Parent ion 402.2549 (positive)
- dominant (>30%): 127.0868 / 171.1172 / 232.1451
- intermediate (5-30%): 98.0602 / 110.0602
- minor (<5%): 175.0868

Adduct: [M+H]+
Formula: C26H31N3O
Precursor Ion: C26H32N3O+
Fragments: 232.1451 C13H18N3O+, 171.1172 C13H15+, 127.0868 C6H11N2O+, 110.0602 C6H8NO+, 98.0602 C5H8NO+
Class: Imidazolidines
Groups: lactam; tertiary amine; aniline nitrogen; benzene ring; piperidine
Smiles: N1CN(c2ccccc2)C2(CCN(C3CCC4CCCc5cccc3c54)CC2)C1=O
Instrument: Orbitrap ID-X
Collision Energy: NCE 30
